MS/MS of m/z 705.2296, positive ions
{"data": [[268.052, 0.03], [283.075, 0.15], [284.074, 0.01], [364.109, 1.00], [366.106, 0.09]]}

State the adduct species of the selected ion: [2M+Na]+. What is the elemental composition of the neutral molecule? C18H19N3O2S. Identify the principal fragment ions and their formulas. 364.109 C18H19N3NaO2S+, 268.052 C12H11N3NaOS+. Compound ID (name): 2-{[(furan-2-yl)methyl](methyl)amino}-N-(4-methyl-5-phenyl-1,3-thiazol-2-yl)acetamide. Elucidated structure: Cc1nc(NC(=O)CN(C)Cc2ccco2)sc1-c1ccccc1. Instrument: Bruker timsTOF Pro 2. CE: 20/40/60 eV combined. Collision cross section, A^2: 275.7.
